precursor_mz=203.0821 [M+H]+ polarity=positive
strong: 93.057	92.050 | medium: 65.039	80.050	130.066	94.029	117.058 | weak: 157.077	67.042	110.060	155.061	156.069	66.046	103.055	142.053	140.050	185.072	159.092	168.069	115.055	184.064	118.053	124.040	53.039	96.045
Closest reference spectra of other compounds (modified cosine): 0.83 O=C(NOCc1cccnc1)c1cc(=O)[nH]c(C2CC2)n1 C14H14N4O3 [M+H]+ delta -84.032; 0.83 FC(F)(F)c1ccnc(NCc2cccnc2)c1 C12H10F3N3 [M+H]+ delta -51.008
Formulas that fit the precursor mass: C6H13F3N2S (-1.6 ppm), C8H11FN2O3 (-2.7 ppm), C11H10N2O2 (+2.9 ppm)
From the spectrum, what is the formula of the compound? C11H10N2O2
Determine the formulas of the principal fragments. 157.077 C10H9N2+, 110.060 C6H8NO+, 94.029 C5H4NO+, 93.057 C6H7N+, 92.050 C6H6N+, 80.050 C5H6N+, 67.042 C4H5N+, 65.039 C5H5+
Characteristic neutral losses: CH2O2 (formic acid (or H2O + CO)) to 157.077
Resolved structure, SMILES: O=C(O)c1cccn1Cc1cccnc1
Which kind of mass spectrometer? Orbitrap ID-X
CE: NCE 60%
